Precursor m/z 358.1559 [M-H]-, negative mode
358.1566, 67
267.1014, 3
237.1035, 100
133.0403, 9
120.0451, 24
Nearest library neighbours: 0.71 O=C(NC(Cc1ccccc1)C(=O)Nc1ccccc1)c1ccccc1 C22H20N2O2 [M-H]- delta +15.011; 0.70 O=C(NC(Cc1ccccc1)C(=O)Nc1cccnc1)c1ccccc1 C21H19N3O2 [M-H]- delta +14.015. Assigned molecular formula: C22H21N3O2. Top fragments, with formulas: 237.1035 C15H13N2O-; 133.0403 C7H5N2O-; 120.0451 C7H6NO-. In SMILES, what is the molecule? O=C(NC(Cc1ccccc1)C(=O)NCc1ccccn1)c1ccccc1. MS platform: Bruker timsTOF Pro 2. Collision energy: 20 eV. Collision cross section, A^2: 190.1.
